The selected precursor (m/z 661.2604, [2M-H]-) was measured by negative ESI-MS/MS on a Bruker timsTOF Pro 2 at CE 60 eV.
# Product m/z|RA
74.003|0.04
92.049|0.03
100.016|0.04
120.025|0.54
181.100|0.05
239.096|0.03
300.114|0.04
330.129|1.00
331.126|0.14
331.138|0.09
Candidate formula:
C17H18FN3O3
Resolved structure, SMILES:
N#Cc1cc(C(=O)NC2CCC(=O)NC2C2CCCO2)ccc1F
